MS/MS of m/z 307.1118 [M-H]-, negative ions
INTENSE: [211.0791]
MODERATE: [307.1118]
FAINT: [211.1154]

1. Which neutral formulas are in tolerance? C15H20N2O3S (-1.3 ppm), C8H20N8OS2 (-3.5 ppm), C8H17FN8O2S (+3.7 ppm), C15H18ClFN4 (-4.3 ppm); 21 CHNOPSFCl formulas within 5 ppm
2. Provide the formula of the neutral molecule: C15H20N2O3S
3. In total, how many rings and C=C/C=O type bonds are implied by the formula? 7
4. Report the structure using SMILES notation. Cc1ccc(C(C)(C)C)cc1S(=O)(=O)Nc1cnoc1C
5. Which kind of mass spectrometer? Orbitrap ID-X
6. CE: 15% (normalized)
